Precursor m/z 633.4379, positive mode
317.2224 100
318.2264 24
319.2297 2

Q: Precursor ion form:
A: [2M+H]+
Q: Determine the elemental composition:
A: C19H28N2O2
Q: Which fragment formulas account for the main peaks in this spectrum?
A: 317.2224 C19H29N2O2+
Q: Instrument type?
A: Bruker timsTOF Pro 2
Q: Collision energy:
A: 20 eV
Q: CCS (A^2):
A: 255.8
